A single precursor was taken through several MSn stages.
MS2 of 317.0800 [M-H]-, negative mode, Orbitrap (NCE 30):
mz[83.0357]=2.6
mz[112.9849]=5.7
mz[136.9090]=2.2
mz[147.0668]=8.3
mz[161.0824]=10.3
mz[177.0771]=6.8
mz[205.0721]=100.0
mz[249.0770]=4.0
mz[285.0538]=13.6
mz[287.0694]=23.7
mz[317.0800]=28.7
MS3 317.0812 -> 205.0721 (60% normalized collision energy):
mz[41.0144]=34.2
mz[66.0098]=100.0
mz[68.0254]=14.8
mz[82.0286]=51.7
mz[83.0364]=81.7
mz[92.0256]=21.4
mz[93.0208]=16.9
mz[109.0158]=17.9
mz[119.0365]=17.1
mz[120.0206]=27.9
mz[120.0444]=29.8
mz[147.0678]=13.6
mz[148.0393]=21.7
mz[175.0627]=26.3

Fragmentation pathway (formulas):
C15H14ClN4O2- -(C6H5Cl)-> C9H9N4O2-
FORMULA: C15H15ClN4O2
SMILES: CCC1=C(C(=O)OC)C(c2ccccc2Cl)N2NC=NC2=N1
